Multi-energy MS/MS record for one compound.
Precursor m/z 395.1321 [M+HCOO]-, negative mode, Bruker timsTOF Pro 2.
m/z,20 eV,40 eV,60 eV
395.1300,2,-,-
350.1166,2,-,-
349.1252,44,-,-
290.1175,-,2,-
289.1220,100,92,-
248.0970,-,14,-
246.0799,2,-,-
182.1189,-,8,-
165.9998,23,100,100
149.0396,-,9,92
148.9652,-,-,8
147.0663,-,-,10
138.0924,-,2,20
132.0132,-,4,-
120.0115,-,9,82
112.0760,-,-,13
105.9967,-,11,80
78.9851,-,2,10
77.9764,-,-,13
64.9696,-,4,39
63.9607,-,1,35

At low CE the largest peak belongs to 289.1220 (C12H21N2O4S-); by high CE, 165.9998 (C4H8NO2S2-) is largest.
{"fragments": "349.1252 C14H25N2O4S2-; 289.1220 C12H21N2O4S-; 248.0970 C10H18NO4S-; 165.9998 C4H8NO2S2-; 138.0924 C8H12NO-; 120.0115 C3H6NO2S-; 112.0760 C6H10NO-; 105.9967 C2H4NO2S-", "formula": "C14H26N2O4S2", "smiles": "CC1CCC(CCC(=O)NCCS(=O)(=O)N2CCSCC2)O1"}
